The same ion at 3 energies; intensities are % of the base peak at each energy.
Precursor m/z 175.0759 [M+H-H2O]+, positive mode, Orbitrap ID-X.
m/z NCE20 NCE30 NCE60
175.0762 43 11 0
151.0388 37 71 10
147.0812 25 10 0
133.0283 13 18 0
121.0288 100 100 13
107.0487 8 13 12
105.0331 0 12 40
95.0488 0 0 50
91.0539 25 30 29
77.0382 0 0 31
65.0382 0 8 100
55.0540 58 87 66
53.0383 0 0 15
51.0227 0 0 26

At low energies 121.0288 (C7H5O2+) dominates the spectrum; 65.0382 (C5H5+) does so at high energies.
Fragments	147.0812 C10H11O+, 133.0283 C8H5O2+, 121.0288 C7H5O2+, 107.0487 C7H7O+, 105.0331 C7H5O+, 95.0488 C6H7O+, 91.0539 C7H7+, 77.0382 C6H5+
Formula	C11H12O3
Name	2-cyclobutoxybenzoic acid
Smiles	O=C(O)c1ccccc1OC1CCC1
